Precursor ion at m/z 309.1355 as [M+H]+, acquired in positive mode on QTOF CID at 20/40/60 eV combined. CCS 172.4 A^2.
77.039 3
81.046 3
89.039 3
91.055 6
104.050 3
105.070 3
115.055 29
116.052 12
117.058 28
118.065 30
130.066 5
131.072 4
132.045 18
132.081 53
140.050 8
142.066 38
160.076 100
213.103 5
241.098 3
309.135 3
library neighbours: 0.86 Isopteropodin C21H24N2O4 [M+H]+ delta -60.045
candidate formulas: C15H21N2O3P (-2.5 ppm), C17H16N4O2 (+2.9 ppm), C9H17F5N4O2 (+3.4 ppm), C10H21FN6S2 (+9.4 ppm), C14H17F5N2 (-9.6 ppm); 35 CHNOPSFCl formulas within 10 ppm
formula: C17H16N4O2
fragments: 160.076 C10H10NO+; 142.066 C10H8N+; 140.050 C10H6N+; 132.081 C9H10N+; 132.045 C8H6NO+; 118.065 C8H8N+; 117.058 C8H7N+; 115.055 C9H7+
diagnostic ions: 91.055 = benzyl/tropylium
smiles: CC1Cc2ccccc2N1C(=O)c1cc(Cn2cccn2)on1
